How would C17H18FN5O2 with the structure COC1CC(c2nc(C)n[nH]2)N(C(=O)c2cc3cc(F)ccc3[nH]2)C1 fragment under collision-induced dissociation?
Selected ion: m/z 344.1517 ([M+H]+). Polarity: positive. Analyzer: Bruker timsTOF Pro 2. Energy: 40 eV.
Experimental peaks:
84.057 | 0.44
100.077 | 0.20
110.072 | 0.33
134.041 | 0.16
134.072 | 0.35
151.098 | 0.26
162.036 | 1.00
183.125 | 0.74
CCS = 184.9
